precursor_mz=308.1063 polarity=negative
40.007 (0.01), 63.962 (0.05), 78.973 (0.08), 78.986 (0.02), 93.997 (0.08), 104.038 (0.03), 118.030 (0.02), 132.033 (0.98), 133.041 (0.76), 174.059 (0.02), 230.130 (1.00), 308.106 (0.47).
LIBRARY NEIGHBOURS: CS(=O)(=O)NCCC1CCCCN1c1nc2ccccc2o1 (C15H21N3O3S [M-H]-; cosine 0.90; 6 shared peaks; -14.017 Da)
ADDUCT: [M-H]-
FORMULA: C14H19N3O3S
FRAGMENTS: 230.130 C13H16N3O-; 133.041 C7H5N2O-; 132.033 C7H4N2O-; 93.997 CH4NO2S-; 78.973 HNO2S-
SMILES: CS(=O)(=O)N1CCC(CNc2nc3ccccc3o2)CC1
INSTRUMENT: Orbitrap ID-X, MSn scans merged into one pseudo-MS2
COLLISION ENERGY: NCE 20/40/45/60 merged
